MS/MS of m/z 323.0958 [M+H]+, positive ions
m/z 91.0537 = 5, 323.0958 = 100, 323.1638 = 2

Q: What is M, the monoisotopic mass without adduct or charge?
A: 322.0888
Q: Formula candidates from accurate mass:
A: C16H16ClFN2O2 (+0.3 ppm), C17H14N4OS (-1.0 ppm), C11H17Cl2FN6 (+2.9 ppm), C12H18O10 (-4.6 ppm); 34 CHNOPSFCl formulas within 5 ppm
Q: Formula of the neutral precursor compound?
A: C17H14N4OS
Q: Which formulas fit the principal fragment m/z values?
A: 91.0537 C7H7+
Q: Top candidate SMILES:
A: c1cccc(-c2nnc3sc(Cc4ccccc4)nn23)c1OC
Q: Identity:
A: 6-benzyl-3-(2-methoxyphenyl)[1,2,4]triazolo[3,4-b][1,3,4]thiadiazole
Q: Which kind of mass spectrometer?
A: Orbitrap ID-X
Q: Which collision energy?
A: 20% (normalized)
